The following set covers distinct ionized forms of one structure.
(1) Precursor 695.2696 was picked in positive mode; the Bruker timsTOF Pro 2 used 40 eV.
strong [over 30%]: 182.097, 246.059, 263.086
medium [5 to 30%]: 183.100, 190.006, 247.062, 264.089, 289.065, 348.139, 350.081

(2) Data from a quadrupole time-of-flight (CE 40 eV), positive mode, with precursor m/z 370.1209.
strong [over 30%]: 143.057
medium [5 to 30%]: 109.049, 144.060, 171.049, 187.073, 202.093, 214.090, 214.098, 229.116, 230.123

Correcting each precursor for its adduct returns 347.1312 from 695.2696 as [2M+H]+, 347.1317 from 370.1209 as [M+Na]+.
FORMULA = C17H21N3O3S
FRAGMENTS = from the [2M+H]+ precursor, 246.059 C13H12NO2S+
SMILES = CCCNC(=O)NCc1ccccc1NS(=O)(=O)c1ccccc1
